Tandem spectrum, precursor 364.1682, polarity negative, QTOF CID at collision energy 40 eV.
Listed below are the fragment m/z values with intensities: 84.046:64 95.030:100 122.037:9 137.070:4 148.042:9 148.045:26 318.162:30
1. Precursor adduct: [M+HCOO]-
2. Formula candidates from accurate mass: C17H22FN3O2 (+1.2 ppm), C14H23F2N3O3 (-2.4 ppm), C14H26FN3O2S (-9.3 ppm); 21 CHNOPSFCl formulas within 10 ppm
3. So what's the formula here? C17H22FN3O2
4. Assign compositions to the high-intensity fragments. 318.162 C17H21FN3O2-; 148.045 C8H5FN2-; 137.070 C7H9N2O-; 95.030 C6H4F-; 84.046 C4H6NO-
5. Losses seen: CH2O2 (formic acid from the adduct) to 318.162
6. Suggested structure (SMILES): C1CN(C(=O)C2CC2)CCC1NC(=O)NCc1cccc(F)c1
